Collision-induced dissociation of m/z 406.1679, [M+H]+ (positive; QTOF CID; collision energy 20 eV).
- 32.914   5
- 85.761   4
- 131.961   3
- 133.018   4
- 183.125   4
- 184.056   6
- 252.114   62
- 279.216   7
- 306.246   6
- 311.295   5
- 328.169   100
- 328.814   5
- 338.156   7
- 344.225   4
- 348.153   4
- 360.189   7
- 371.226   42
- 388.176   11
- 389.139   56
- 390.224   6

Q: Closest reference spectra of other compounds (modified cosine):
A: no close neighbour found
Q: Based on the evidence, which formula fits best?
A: C22H20FN5O2
Q: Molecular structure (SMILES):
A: Cc1ccc(-c2nn(CCC#N)cc2C(=O)Nc2ccc(F)c(C(N)=O)c2)cc1C
